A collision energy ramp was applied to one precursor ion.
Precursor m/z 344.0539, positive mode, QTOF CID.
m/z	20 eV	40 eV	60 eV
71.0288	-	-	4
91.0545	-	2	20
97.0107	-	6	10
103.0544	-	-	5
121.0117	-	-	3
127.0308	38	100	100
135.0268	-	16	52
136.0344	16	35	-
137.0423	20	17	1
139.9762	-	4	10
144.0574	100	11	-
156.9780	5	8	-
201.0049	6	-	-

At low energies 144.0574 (C5H7FN3O+) dominates the spectrum; 127.0308 (C5H4FN2O+) does so at high energies.
1. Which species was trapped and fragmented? [M+H]+
2. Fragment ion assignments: 144.0574 C5H7FN3O+, 137.0423 C8H9S+, 135.0268 C8H7S+, 127.0308 C5H4FN2O+
3. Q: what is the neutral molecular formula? C13H14FN3O3S2
4. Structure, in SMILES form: Cc1[nH]nc(C(=O)NC2CC(C)S(=O)(=O)c3sccc32)c1F
